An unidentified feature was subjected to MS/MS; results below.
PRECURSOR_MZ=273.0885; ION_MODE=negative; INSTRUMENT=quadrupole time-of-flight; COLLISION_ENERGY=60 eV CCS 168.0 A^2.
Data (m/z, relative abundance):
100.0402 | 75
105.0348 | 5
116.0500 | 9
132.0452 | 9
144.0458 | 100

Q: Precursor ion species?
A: [M-H]-
Q: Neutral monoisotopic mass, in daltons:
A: 274.0954
Q: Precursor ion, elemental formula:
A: C14H13N2O4-
Q: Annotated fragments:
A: 144.0458 C9H6NO-, 132.0452 C8H6NO-, 116.0500 C8H6N-, 105.0348 C7H5O-, 100.0402 C4H6NO2-
Q: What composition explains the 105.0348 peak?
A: C7H5O-
Q: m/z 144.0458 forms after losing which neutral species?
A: C5H7NO3
Q: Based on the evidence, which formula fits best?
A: C14H14N2O4
Q: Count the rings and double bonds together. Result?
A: 9
Q: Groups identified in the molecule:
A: carboxylic acid, amide, lactam, benzene ring
Q: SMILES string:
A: O=C(CN1Cc2ccccc2C1=O)NC1(C(=O)O)CC1
